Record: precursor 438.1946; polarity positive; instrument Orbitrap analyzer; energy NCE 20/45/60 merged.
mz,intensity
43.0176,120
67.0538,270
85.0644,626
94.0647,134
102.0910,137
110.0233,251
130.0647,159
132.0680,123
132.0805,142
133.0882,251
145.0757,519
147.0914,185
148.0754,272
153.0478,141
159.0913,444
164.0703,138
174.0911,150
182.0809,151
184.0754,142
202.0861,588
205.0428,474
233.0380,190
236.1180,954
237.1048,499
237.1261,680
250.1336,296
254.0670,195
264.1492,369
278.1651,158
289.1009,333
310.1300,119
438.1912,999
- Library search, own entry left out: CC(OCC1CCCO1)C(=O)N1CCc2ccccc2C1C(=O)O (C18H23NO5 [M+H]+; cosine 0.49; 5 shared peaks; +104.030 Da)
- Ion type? [M+H]+
- Formula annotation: C23H27N5O2S
- Count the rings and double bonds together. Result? 13
- Which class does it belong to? Benzenoids > Benzene and substituted derivatives > Sulfanilides
- Moieties: aniline nitrogen, sulfonamide, benzene ring, imidazole, pyrazole
- Which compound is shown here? 1-ETHYL-N-{3-[2-(1-PROPYL-1H-1,3-BENZODIAZOL-2-YL)ETHYL]PHENYL}-1H-PYRAZOLE-4-SULFONAMIDE
- Structure, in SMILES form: CCCn1c(CCc2cccc(NS(=O)(=O)c3cnn(CC)c3)c2)nc2ccccc21
